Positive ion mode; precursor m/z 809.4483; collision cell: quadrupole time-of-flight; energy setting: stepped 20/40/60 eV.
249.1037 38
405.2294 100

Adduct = [2M+H]+
Formula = C24H28N4O2
Precursor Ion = C48H57N8O4+
Fragments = 405.2294 C24H29N4O2+, 249.1037 C16H13N2O+
Smiles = Cc1ccc(C)c(-n2cnc3cc(C(=O)N4CCCC(CCC(N)=O)C4)ccc32)c1
